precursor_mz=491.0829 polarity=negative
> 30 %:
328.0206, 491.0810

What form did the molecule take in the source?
[M-H]-
Candidate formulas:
C22H20O13 (-0.4 ppm), C21H19Cl2F5N4 (-1.0 ppm), C24H20ClF3N2O2S (+3.2 ppm), C23H22Cl2F4O3 (+4.0 ppm); 269 CHNOPSFCl formulas within 5 ppm
Which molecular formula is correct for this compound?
C22H20O13
To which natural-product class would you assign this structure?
Shikimates and Phenylpropanoids / Coumarins / Simple coumarins
Any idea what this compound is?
3,3'-Di-O-Methylellagic Acid 4'-Glucoside
SMILES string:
O(c1cc2c(=O)oc3c(OC)c(O)cc4c(=O)oc(c1OC)c2c34)C1OC(CO)C(O)C(O)C1O
In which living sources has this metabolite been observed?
Tamarix senegalensis, Tamarix nilotica, Tamarix aphylla
Which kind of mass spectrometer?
Orbitrap ID-X
Collision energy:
20% (normalized)
